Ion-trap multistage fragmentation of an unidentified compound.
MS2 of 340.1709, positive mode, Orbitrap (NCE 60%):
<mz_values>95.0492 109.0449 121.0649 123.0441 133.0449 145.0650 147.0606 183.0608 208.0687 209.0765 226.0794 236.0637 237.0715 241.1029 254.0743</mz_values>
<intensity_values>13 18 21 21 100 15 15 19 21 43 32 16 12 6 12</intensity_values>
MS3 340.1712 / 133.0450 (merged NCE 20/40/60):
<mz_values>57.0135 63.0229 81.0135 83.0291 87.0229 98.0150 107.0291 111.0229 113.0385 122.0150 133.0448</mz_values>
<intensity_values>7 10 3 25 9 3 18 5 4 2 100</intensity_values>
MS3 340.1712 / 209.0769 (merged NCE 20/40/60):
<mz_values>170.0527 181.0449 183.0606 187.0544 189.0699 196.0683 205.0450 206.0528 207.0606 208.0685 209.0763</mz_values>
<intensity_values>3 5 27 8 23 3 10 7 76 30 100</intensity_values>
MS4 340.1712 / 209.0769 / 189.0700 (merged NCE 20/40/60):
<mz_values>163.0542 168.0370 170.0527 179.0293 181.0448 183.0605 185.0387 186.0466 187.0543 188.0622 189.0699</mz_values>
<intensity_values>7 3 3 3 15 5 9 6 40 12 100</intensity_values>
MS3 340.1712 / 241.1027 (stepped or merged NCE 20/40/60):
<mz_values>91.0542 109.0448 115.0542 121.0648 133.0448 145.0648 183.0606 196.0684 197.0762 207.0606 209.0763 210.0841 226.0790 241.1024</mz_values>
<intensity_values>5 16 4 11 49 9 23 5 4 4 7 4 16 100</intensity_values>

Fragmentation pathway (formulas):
C21H23FNO2+, minus C12H17NO2 gives C9H6F+
C21H23FNO2+, minus C6H13NO2 gives C15H10F+, minus FH gives C15H9+
C21H23FNO2+, minus C5H9NO gives C16H14FO+
{"adduct": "[M+H]+", "formula": "C21H22FNO2", "smiles": "COc1ccc2c(c1)C(c1ccc(F)cc1)=C(CN1CCCC1)CO2"}
